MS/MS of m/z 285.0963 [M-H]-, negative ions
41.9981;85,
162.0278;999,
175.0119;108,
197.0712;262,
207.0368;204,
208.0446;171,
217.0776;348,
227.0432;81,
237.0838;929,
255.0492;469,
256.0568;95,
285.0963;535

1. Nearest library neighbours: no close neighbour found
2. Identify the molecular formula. C12H13F3N4O
3. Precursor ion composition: C12H12F3N4O-
4. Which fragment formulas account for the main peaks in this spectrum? 256.0568 C10H7F3N4O-; 255.0492 C10H6F3N4O-; 175.0119 C6H2F3N2O-; 162.0278 C5H3F3N3-; 41.9981 CNO-
5. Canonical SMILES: CCC(C)C1=NN(c2ccc(C(F)(F)F)nn2)C(=O)C1
6. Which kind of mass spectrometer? Orbitrap ID-X
7. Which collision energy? 45% (normalized)
